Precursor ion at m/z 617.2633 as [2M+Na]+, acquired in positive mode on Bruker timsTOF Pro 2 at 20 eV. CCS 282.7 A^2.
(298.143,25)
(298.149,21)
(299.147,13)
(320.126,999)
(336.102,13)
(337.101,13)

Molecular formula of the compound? C18H19NO3
PRECURSOR_FORMULA: C36H38N2NaO6+
Formula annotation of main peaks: 320.126 C18H19NNaO3+
